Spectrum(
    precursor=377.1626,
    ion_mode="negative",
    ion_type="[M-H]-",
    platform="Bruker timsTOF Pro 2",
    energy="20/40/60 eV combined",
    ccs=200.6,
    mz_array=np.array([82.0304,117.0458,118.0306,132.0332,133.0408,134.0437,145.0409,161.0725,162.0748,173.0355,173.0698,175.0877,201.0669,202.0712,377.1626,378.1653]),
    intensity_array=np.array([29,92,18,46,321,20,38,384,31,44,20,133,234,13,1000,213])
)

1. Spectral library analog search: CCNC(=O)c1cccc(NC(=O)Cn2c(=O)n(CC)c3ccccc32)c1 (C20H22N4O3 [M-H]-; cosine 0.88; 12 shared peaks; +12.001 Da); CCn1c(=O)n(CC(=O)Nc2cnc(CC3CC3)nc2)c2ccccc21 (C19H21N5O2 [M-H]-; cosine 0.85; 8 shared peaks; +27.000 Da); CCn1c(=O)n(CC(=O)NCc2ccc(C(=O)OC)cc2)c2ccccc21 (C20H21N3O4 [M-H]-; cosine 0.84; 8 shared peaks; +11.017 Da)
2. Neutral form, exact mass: 378.1692
3. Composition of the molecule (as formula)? C21H22N4O3
4. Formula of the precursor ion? C21H21N4O3-
5. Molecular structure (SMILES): CCn1c(=O)n(CC(=O)Nc2cccc(C3CCC(=O)N3)c2)c2ccccc21
